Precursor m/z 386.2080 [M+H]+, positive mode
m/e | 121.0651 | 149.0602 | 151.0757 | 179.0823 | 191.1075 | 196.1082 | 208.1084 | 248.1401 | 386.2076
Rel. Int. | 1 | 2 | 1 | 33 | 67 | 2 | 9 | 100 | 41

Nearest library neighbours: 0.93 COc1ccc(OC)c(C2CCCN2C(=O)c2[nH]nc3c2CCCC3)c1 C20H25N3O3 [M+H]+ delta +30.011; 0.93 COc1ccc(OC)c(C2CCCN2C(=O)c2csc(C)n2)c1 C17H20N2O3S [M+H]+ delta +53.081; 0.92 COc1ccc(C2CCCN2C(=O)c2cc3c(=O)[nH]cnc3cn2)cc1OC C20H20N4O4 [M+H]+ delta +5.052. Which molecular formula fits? C21H27N3O4. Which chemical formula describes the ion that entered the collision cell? C21H28N3O4+. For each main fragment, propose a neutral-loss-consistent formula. 248.1401 C13H18N3O2+, 208.1084 C10H14N3O2+, 191.1075 C12H15O2+, 179.0823 C9H11N2O2+. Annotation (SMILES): CCCCn1nc(C(=O)N2CCCC2c2cc(OC)ccc2OC)ccc1=O. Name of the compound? 2-butyl-6-[2-(2,5-dimethoxyphenyl)pyrrolidine-1-carbonyl]-2,3-dihydropyridazin-3-one. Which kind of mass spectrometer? Bruker timsTOF Pro 2. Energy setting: 20 eV. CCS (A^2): 197.2.
